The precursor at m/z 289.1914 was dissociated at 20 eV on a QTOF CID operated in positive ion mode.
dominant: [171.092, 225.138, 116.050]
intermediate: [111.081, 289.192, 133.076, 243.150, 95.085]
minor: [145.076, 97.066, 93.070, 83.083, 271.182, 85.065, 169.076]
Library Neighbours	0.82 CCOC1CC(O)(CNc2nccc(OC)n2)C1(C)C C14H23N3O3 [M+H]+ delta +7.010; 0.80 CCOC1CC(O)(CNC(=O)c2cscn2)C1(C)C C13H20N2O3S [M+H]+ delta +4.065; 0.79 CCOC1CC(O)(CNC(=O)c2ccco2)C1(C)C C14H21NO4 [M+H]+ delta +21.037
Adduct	[M+H]+
Formula	C17H24N2O2
Fragments	225.138 C15H17N2+; 171.092 C11H11N2+; 133.076 C8H9N2+; 116.050 C8H6N+; 111.081 C7H11O+
Smiles	CCOC1CC(O)(CNCc2ccc(C#N)cc2)C1(C)C
